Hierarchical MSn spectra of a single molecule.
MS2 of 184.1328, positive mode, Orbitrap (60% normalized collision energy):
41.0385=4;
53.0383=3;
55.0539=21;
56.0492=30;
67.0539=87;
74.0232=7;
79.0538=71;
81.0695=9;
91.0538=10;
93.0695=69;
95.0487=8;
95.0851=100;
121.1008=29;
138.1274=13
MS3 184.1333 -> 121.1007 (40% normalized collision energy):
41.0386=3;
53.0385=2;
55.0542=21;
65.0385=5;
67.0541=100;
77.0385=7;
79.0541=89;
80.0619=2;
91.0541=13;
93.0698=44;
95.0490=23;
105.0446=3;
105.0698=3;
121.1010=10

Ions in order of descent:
C10H18NO2+ -(CH5NO2)-> C9H13+
{"adduct": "[M+H]+", "formula": "C10H17NO2", "smiles": "O=C(O)C1CCC2CCCCC2N1"}
